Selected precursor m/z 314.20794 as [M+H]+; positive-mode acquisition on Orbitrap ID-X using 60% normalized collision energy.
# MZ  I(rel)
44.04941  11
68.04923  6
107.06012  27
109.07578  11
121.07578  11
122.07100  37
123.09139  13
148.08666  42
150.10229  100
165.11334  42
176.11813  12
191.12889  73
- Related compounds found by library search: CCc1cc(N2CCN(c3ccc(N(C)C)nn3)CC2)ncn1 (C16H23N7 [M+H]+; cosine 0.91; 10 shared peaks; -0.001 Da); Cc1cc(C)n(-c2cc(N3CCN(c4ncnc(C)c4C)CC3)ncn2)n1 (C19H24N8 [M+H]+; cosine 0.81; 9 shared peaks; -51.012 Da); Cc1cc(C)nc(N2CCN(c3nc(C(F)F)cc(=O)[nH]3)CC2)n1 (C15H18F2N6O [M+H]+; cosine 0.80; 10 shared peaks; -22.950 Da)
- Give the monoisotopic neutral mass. 313.2015
- Provide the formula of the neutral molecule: C16H23N7
- Annotate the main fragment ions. 191.12889 C10H15N4+; 176.11813 C10H14N3+; 165.11334 C8H13N4+; 150.10229 C8H12N3+; 148.08666 C8H10N3+; 122.07100 C6H8N3+; 109.07578 C6H9N2+; 107.06012 C6H7N2+
- Give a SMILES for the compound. Cc1cc(N2CCN(c3ccc(N(C)C)nn3)CC2)nc(C)n1
- Name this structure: 6-[4-(2,6-Dimethylpyrimidin-4-yl)piperazin-1-yl]-N,N-dimethylpyridazin-3-amine
